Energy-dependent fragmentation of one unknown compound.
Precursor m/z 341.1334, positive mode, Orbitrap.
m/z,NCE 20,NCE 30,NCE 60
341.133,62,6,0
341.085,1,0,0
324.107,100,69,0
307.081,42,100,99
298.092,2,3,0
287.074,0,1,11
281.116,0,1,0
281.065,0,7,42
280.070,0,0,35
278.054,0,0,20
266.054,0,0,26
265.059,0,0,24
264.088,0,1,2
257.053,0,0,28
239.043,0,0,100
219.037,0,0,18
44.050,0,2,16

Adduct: [M+H]+
Fragments: 324.107 C14H13F3N5O+; 307.081 C14H10F3N4O+; 287.074 C14H9F2N4O+; 281.065 C12H8F3N4O+; 280.070 C13H9F3N3O+; 278.054 C13H7F3N3O+; 266.054 C12H7F3N3O+; 44.050 C2H6N+
Formula: C14H15F3N6O
Smiles: NCCNc1ncc(C(N)=O)c(Nc2cccc(C(F)(F)F)c2)n1
Name: Syk Inhibitor II
